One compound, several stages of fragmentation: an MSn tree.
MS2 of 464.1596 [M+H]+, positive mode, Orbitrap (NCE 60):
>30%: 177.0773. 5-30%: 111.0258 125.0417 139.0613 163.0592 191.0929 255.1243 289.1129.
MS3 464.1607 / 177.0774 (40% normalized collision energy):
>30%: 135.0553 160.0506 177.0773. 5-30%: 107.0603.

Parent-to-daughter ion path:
C20H26N5O6S+, minus C12H17NO5S gives C8H9N4O+
Write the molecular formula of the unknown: C20H25N5O6S. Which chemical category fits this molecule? Amino acids, peptides, and analogues. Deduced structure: Cc1cc(C(=O)NC(CCC(=O)O)C(=O)O)sc1CCC1CNc2[nH]c(N)nc(=O)c2C1. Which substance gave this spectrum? Pelitrexol.
